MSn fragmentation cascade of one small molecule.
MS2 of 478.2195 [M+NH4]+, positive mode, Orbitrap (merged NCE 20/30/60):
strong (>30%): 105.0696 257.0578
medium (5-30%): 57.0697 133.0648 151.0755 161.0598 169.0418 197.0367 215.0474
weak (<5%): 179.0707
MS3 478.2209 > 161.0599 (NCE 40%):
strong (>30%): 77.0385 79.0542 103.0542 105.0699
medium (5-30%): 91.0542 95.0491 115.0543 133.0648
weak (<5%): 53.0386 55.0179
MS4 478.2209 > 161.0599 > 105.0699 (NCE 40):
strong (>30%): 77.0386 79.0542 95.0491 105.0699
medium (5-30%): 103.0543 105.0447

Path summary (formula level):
C22H37ClNO8+ -(C12H28ClNO6)-> C10H9O2+ -(C2O2)-> C8H9+
- Which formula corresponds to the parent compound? C22H33ClO8
- Ontology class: Prenol lipids / Monoterpenoids
- Structure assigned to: Chlorovaltrate K
- Write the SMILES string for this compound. CC(=O)OC1CC2C(COC(=O)CC(C)C)=COC(OC(=O)CC(C)C)C2C1(O)CCl
